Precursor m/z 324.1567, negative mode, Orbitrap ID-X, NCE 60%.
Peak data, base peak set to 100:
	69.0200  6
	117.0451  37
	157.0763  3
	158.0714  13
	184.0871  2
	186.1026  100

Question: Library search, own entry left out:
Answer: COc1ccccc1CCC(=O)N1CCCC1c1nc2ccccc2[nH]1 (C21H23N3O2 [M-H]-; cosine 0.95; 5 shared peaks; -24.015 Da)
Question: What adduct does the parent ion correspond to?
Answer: [M-H]-
Question: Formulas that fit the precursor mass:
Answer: C14H29FNO2PS (-0.3 ppm), C21H21F2N (-0.7 ppm), C13H25F2N3O2S (+1.3 ppm), C16H19N7O (-3.5 ppm); 17 CHNOPSFCl formulas within 5 ppm
Question: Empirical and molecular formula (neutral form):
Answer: C16H19N7O
Question: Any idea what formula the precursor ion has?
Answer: C16H18N7O-
Question: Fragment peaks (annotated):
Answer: 186.1026 C11H12N3-; 158.0714 C9H8N3-; 117.0451 C7H5N2-; 69.0200 CHN4-
Question: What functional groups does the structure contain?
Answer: amide; benzene ring; pyrrolidine; imidazole
Question: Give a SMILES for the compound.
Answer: O=C(CCCn1cnnn1)N1CCCC1c1nc2ccccc2[nH]1
